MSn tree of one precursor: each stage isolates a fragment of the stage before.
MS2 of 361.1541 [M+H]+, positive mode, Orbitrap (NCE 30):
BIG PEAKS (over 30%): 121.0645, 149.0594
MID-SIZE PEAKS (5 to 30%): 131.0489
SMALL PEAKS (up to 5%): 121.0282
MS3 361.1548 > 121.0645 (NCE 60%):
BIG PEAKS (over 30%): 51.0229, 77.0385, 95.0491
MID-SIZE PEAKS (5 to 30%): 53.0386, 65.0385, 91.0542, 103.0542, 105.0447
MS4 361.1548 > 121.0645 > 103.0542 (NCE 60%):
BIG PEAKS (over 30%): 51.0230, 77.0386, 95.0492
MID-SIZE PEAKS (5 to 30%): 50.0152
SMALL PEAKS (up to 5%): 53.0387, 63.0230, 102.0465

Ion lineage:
C22H21N2O3+ -(C14H12N2O2)-> C8H9O+ -(H2O)-> C8H7+
So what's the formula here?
C22H20N2O3
Putative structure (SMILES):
N(C(=O)c1ccccc1)c1cccc(NC(=O)c2ccccc2OCC)c1
